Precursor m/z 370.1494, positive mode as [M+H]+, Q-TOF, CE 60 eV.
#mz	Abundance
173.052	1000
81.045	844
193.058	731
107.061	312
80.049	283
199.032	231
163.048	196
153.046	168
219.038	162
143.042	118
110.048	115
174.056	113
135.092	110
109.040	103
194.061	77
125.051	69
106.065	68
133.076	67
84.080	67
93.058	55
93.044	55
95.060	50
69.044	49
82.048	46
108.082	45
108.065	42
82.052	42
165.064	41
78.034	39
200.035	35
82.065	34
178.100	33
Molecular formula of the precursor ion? C16H19F3N5O2+. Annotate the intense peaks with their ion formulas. 193.058 C7H8F3N2O+, 173.052 C7H7F2N2O+, 107.061 C6H7N2+, 81.045 C4H5N2+, 80.049 C5H6N+. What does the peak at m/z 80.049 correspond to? C5H6N+. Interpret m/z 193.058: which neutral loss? C9H11N3O. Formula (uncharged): C16H18F3N5O2. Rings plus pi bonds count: 9. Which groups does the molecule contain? urea; pyridine; piperidine; pyrazole; trifluoromethyl. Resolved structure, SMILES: O=C(Nc1cccn(CC(F)(F)F)c1=O)N1CCCCC1c1cn[nH]c1.
